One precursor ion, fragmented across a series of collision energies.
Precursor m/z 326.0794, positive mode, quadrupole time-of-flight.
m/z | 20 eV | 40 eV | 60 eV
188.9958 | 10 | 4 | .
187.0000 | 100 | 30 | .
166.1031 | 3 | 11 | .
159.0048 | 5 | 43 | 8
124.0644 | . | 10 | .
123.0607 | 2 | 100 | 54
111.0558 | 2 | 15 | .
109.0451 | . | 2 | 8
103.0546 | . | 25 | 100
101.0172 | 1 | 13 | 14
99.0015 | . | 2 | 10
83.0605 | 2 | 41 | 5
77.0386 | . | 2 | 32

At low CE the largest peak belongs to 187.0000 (C6H7N2OS2+); by high CE, 103.0546 (C8H7+) is largest.
What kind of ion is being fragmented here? [M+H]+. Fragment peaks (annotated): 187.0000 C6H7N2OS2+; 166.1031 C10H13FN+; 159.0048 C5H7N2S2+; 123.0607 C8H8F+; 103.0546 C8H7+; 101.0172 C3H5N2S+; 99.0015 C3H3N2S+; 77.0386 C6H5+. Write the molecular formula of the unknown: C14H16FN3OS2. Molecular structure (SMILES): Cc1nnc(SC(C)C(=O)NCCc2ccc(F)cc2)s1.
